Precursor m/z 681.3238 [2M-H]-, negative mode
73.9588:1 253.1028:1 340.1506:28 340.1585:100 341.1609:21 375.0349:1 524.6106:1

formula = C18H20FN5O
instrument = Bruker timsTOF Pro 2
collision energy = 20 eV
ccs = 264.8
